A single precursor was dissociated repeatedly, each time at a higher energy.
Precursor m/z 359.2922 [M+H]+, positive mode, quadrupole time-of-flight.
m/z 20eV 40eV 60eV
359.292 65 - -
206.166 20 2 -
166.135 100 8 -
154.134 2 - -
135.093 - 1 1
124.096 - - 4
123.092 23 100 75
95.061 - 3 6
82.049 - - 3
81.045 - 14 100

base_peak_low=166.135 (C9H16N3+); base_peak_high=81.045 (C4H5N2+)
Q: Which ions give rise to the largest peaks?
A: 206.166 C12H20N3+, 166.135 C9H16N3+, 123.092 C7H11N2+, 81.045 C4H5N2+
Q: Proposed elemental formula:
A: C20H34N6
Q: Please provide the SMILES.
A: CCN1CCCC(CN(C)Cc2nccn2C(C)C)C1c1cnn(C)c1
